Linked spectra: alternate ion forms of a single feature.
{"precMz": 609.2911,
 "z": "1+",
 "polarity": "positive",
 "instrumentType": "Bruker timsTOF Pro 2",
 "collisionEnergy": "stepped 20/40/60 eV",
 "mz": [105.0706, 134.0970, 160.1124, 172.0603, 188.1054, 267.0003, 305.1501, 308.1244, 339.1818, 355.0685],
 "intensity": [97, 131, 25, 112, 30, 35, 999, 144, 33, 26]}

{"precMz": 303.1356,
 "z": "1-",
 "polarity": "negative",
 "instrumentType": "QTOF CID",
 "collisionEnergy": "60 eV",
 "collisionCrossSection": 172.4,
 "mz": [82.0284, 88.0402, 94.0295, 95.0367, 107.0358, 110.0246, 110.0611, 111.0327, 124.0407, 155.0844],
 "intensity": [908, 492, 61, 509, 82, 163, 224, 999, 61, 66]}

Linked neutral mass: 304.1419 from 609.2911 as [2M+H]+; 304.1429 from 303.1356 as [M-H]-
formula: C16H20N2O4
fragments: from the [M-H]- precursor, 111.0327 C5H5NO2-; 110.0611 C6H8NO-; 110.0246 C5H4NO2-; 88.0402 C3H6NO2-; 82.0284 C4H4NO-
smiles: CN(CC(=O)O)C(=O)C1CC(=O)N(CCc2ccccc2)C1
name: 2-{N-methyl-1-[5-oxo-1-(2-phenylethyl)pyrrolidin-3-yl]formamido}acetic acid
